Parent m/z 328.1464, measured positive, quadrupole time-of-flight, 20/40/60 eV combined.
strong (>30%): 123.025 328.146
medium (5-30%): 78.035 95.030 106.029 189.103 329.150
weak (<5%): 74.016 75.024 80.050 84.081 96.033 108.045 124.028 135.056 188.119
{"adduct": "[M+H]+", "formula": "C18H18FN3O2", "smiles": "O=C(NC1CCN(C(=O)c2cccnc2)CC1)c1ccc(F)cc1"}
